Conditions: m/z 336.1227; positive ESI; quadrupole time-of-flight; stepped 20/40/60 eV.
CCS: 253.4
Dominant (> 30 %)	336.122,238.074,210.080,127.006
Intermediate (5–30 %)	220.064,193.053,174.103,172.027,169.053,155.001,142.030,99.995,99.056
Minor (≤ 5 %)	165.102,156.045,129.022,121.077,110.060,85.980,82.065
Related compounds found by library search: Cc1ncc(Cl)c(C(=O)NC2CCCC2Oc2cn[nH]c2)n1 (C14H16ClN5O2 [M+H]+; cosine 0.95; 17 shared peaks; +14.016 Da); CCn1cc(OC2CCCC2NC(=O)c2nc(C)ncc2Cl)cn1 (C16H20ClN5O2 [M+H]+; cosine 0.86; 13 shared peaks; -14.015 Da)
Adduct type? [M+H]+
Give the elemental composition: C15H18ClN5O2
What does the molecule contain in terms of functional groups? amide; pyrazole; pyrimidine; aryl chloride
2D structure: Cc1ncc(Cl)c(C(=O)NC2CCCC2Oc2cnn(C)c2)n1
